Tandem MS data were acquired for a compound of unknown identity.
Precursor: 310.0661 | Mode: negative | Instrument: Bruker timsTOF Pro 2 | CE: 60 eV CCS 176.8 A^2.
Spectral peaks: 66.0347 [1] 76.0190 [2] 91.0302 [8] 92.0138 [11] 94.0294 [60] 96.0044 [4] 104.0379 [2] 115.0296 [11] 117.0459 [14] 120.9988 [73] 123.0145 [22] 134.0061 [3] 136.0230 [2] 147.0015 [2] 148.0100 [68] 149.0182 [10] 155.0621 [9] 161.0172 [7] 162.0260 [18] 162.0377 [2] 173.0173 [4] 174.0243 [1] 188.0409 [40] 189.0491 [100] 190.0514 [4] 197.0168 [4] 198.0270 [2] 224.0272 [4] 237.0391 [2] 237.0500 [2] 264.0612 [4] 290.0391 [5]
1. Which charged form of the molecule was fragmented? [M-H]-
2. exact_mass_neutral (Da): 311.0728
3. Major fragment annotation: 189.0491 C10H9N2S-, 188.0409 C10H8N2S-, 162.0260 C8H6N2S-, 148.0100 C7H4N2S-, 94.0294 C5H4NO-
4. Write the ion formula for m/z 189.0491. C10H9N2S-
5. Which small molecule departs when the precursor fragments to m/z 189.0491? C6H3NO2
6. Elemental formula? C16H13N3O2S
7. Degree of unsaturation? 12
8. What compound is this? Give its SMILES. c1cc2nc(C3CC3)sc2cc1NC(=O)c1cccnc1O
